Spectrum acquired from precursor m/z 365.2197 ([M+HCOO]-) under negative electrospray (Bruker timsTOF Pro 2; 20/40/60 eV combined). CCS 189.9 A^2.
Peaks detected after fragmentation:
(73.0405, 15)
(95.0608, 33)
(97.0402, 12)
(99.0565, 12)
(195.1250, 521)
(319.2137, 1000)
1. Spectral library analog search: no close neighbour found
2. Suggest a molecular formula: C17H28N4O2
3. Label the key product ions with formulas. 319.2137 C17H27N4O2-; 195.1250 C9H15N4O-; 95.0608 C5H7N2-
4. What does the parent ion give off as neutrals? CH2O2 (formic acid from the adduct) to 319.2137
5. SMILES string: Cc1c(C(C)NC(=O)CNC(=O)CC2CCCCC2)cnn1C
6. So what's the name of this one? 2-(2-cyclohexylacetamido)-N-[1-(1,5-dimethyl-1H-pyrazol-4-yl)ethyl]acetamide
